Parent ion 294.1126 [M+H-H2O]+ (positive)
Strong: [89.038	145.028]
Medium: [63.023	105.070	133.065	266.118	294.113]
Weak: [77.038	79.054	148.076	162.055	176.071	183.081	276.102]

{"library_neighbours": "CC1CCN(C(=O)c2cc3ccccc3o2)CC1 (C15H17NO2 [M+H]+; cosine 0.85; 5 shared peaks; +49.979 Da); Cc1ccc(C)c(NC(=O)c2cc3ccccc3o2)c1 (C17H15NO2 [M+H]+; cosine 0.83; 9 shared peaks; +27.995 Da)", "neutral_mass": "311.1158", "candidate_formulas": "C18H17NO4 (+0.4 ppm), C16H19F2NOS (+1.1 ppm), C8H15F2N7O4 (+1.7 ppm), C11H17N7O2S (-1.8 ppm); 20 CHNOPSFCl formulas within 5 ppm", "formula": "C18H17NO4", "smiles": "o1c(C(=O)NCC(O)(c2ccco2)C2CC2)cc2ccccc12", "instrument": "Orbitrap ID-X, MSn scans merged into one pseudo-MS2", "collision_energy": "NCE 20/30/40/60 merged"}
